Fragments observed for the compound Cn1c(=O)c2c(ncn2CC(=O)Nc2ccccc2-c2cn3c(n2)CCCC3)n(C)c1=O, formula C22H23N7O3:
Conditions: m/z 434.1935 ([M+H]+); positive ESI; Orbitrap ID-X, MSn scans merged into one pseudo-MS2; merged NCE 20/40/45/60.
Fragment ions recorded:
+++ above 30% of base peak: 81.0446 [C4H5N2+] 193.0719 [C8H9N4O2+] 214.1338 [C13H16N3+] 254.1287 [C15H16N3O+] 434.1933 [C22H24N7O3+]
++ 5-30%: 106.0650 [C7H8N+] 131.0602 211.0825
